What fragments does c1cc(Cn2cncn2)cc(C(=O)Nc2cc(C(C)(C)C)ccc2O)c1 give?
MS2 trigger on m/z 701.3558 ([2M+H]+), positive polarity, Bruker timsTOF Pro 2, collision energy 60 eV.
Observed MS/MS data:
s (> 30 %) | 186.0665 [C10H8N3O+] 226.0867 [C14H12NO2+]
m (5–30 %) | 118.0424 119.0498 [C8H7O+] 282.1495 [C18H20NO2+] 295.1189 [C16H15N4O2+]
w (≤ 5 %) | 209.0598 [C14H9O2+] 264.1383 [C18H18NO+]
